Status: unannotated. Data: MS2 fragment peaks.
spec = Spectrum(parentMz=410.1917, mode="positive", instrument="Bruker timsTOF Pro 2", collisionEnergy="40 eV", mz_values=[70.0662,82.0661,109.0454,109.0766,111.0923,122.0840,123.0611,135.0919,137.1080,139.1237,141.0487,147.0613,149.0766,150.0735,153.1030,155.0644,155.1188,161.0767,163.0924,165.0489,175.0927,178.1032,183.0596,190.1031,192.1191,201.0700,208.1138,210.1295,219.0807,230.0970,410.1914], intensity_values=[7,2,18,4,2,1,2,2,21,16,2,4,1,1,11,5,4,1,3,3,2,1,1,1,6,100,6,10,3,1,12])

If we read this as [M+H]+, the neutral should be 410.1917 - 1.0073 = 409.1844 Da.
Accurate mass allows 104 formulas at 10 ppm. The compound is C20H28FN3O3S (+2.2 ppm, 8 rings plus double bonds).
Fragment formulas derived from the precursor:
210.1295 C12H17FNO+, loss of C8H12N2O2S
208.1138 C12H15FNO+, loss of C8H14N2O2S
192.1191 C12H15FN+, loss of C8H14N2O3S
147.0613 C10H8F+, loss of C10H21N3O3S
139.1237 C8H15N2+, loss of C12H14FNO3S
109.0454 C7H6F+, loss of C13H23N3O3S; fluorobenzyl
70.0662 C4H8N+, loss of C16H21FN2O3S; pyrrolinium (proline/pyrrolidine immonium)
Fragments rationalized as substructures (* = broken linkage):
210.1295 *N1CCC(CO)(Cc2ccc(F)cc2)C1
208.1138 *N1CCC(CO)(Cc2ccc(F)cc2)C1
192.1191 *CC1(Cc2ccc(F)cc2)CCN(*)C1
139.1237 *c1c(CC)nn(C)c1CC
Solution: {1-[(3,5-diethyl-1-methyl-1H-pyrazol-4-yl)sulfonyl]-3-[(4-fluorophenyl)methyl]pyrrolidin-3-yl}methanol (C20H28FN3O3S), SMILES CCc1nn(C)c(CC)c1S(=O)(=O)N1CCC(CO)(Cc2ccc(F)cc2)C1.
